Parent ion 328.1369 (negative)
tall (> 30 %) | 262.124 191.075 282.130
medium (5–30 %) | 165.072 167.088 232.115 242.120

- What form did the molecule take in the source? [M+HCOO]-
- What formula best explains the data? C15H19F2NO2
- Annotated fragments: 282.130 C15H18F2NO2-; 262.124 C15H17FNO2-; 232.115 C14H15FNO-; 191.075 C11H10FNO-
- Translate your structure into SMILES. CCCC(NC(=O)C1CCOC1)c1ccc(F)cc1F
- What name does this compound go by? N-[1-(2,4-difluorophenyl)butyl]oxolane-3-carboxamide
- Instrument: Bruker timsTOF Pro 2
- CE: 20 eV
- CCS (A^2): 176.0
